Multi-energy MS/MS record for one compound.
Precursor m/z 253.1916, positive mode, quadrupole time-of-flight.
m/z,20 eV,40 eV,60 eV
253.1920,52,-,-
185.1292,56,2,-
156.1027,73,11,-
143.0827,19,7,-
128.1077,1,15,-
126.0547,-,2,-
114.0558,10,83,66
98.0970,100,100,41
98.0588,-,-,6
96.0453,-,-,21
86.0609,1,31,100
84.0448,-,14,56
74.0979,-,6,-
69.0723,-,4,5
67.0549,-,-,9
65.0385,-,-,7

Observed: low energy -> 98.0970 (C6H12N+) base peak; high energy -> 86.0609 (C4H8NO+) base peak.
1. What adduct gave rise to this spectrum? [M+H]+
2. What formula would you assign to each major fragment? 185.1292 C9H17N2O2+, 156.1027 C8H14NO2+, 143.0827 C6H11N2O2+, 128.1077 C7H14NO+, 114.0558 C5H8NO2+, 98.0970 C6H12N+, 96.0453 C5H6NO+, 86.0609 C4H8NO+
3. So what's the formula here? C14H24N2O2
4. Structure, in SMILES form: CC(C)N(C)C(=O)C1CC(=O)N(C2CCCC2)C1
